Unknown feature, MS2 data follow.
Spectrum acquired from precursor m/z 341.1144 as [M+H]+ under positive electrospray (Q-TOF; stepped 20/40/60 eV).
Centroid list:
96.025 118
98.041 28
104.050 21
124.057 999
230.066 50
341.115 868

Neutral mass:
340.1060
Identify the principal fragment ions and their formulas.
230.066 C8H7F3N5+; 124.057 C7H7FN+; 96.025 C5H3FN+
Give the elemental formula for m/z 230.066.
C8H7F3N5+
Which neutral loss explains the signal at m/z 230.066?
C6H6FN
Deduce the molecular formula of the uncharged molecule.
C14H12F4N6
What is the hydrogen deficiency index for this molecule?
10
Can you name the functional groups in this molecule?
pyridine; pyrimidine; trifluoromethyl; aryl fluoride
Annotation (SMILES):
Cc1cc(NCCc2ccc(F)cn2)n2nc(C(F)(F)F)nc2n1
